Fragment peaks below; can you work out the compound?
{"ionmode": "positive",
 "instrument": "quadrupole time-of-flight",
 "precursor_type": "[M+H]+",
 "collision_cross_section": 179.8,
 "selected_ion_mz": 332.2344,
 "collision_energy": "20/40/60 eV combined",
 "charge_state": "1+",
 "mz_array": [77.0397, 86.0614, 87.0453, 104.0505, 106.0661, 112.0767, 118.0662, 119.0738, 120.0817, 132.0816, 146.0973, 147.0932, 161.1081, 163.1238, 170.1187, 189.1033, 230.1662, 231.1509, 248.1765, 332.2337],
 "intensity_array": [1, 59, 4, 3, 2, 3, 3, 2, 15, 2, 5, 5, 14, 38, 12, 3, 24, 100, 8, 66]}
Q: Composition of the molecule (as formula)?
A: C19H29N3O2
Q: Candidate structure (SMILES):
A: CCCCC(=O)NCCCC(=O)N1CCN(c2ccccc2)CC1
